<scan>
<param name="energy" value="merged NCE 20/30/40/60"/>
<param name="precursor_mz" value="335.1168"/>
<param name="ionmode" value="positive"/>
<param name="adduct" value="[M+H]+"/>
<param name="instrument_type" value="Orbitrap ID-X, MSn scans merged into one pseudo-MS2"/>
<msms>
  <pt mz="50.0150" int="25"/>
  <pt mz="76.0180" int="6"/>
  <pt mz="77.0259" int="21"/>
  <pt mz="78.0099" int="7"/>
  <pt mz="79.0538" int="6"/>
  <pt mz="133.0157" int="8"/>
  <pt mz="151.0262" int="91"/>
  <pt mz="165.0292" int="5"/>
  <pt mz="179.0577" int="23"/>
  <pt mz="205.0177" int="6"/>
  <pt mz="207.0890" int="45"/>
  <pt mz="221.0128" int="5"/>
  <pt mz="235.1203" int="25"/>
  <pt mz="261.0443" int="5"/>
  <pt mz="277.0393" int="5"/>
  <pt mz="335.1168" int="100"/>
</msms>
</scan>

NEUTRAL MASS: 334.1100
PRECURSOR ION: C15H19N4O3S+
FRAGMENTS: 277.0393 C11H9N4O3S+, 261.0443 C11H9N4O2S+
FORMULA: C15H18N4O3S
GROUPS: benzene ring
SMILES: CCOc1cc(-c2nn3cnnc3s2)cc(OCC)c1OCC
